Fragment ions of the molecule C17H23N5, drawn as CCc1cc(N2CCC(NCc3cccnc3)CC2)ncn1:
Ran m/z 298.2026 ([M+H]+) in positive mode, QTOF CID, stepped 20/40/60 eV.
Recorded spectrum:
big peaks [over 30%]:
136.088 [C7H10N3+] / 190.134 [C11H16N3+] / 298.203 [C17H24N5+]
mid-size peaks [5 to 30%]:
80.050 [C5H6N+] / 92.050 [C6H6N+] / 107.061 [C6H7N2+] / 150.103 [C8H12N3+] / 162.103 [C9H12N3+]
small peaks [up to 5%]:
94.066 [C6H8N+] / 108.068 [C6H8N2+] / 124.088 [C6H10N3+] / 205.145 [C11H17N4+]
